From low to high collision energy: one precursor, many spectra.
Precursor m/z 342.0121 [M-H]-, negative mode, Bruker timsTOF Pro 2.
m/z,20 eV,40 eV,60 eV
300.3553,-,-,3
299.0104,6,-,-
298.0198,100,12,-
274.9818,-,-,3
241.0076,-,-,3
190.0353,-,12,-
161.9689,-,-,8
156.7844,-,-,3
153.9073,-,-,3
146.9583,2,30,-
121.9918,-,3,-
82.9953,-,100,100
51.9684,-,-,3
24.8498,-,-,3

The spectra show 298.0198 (C12H12NO4S2-) as the strongest signal at low energy, with 82.9953 (C4H3S-) taking its place at high energy.
{"formula": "C13H13NO6S2", "name": "4-{[3-(furan-2-yl)morpholin-4-yl]sulfonyl}thiophene-2-carboxylic acid", "smiles": "O=C(O)c1cc(S(=O)(=O)N2CCOCC2c2ccco2)cs1"}
